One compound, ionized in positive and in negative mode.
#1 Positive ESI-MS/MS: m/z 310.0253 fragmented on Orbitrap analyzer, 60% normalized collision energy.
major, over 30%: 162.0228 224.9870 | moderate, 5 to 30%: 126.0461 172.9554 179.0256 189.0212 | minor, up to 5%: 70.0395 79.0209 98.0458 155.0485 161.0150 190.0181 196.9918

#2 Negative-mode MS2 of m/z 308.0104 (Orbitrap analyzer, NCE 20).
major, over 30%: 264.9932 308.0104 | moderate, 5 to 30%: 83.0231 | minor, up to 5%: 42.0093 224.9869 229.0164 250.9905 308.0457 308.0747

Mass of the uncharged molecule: 309.0180 from 310.0253 as [M+H]+, 309.0177 from 308.0104 as [M-H]-.
Formula	C12H9Cl2N5O
Fragments	from the [M-H]- precursor, 83.0231 CHN5-
Smiles	Clc1ccc(Cl)c(-c2ccc(CNc3nn[nH]n3)o2)c1
